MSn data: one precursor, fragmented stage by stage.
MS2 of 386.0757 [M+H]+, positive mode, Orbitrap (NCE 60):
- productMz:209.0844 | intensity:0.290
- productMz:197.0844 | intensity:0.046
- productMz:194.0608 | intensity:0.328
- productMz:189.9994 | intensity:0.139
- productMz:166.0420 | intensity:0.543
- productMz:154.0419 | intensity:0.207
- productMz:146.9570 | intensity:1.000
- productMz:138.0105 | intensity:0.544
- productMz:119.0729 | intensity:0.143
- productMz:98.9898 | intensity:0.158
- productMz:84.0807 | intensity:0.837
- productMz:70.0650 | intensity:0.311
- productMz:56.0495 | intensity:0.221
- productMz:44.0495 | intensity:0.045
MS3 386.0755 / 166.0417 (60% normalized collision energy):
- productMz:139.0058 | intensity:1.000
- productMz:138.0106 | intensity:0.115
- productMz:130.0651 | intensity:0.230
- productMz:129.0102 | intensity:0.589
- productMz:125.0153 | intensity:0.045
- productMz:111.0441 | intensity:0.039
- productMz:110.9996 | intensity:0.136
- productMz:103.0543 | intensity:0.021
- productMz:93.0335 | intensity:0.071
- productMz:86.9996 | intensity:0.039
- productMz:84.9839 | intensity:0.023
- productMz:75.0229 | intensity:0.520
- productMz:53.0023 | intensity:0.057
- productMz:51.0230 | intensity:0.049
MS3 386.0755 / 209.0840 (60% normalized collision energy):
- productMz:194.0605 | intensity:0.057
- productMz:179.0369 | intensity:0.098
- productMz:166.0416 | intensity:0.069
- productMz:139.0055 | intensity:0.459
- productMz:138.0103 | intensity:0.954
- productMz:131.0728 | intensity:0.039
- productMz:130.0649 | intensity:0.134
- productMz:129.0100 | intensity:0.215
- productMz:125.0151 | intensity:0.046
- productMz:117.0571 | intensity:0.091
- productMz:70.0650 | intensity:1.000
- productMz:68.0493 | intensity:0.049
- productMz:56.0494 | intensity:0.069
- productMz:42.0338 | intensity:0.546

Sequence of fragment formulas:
C16H21ClN3O2S2+, minus C7H12N2O2S2 gives C9H9ClN+
C16H21ClN3O2S2+, minus C5H7NO2S2 gives C11H14ClN2+
- Give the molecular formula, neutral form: C16H20ClN3O2S2
- Putative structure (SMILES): O=S(=O)(NCCN1CCN(c2ccc(Cl)cc2)CC1)c1cccs1
